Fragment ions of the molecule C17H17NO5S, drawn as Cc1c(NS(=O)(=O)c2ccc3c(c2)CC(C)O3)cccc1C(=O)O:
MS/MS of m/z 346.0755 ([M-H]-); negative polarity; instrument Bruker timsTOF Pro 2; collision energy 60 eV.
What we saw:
63.9624 (4.7) O2S-; 105.0578 (15.5); 131.0496 (11.4) C9H7O-; 132.0577 (100.0) C9H8O-; 133.0651 (67.8) C9H9O-; 148.0528 (30.9); 197.0277 (31.3) C9H9O3S-; 212.0386 (45.5) C9H10NO3S-
Ion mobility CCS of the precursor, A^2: 249.5
